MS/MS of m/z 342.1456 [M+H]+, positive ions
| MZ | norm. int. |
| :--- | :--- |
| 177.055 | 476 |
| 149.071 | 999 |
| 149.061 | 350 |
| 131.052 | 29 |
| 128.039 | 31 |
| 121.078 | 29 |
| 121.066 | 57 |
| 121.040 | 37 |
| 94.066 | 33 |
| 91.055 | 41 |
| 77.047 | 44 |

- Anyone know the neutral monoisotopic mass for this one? 341.1376
- Which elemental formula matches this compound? C18H19N3O4
- formula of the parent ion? C18H20N3O4+
- Peak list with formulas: 121.066 C8H9O+; 121.040 C6H5N2O+; 91.055 C7H7+
- Predicted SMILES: O=C(NC(C(=O)O)c1ccc2c(c1)CCO2)c1cnn2c1CCCC2
- Instrument: Bruker timsTOF Pro 2
- CE: 40 eV
- Collision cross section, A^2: 184.3
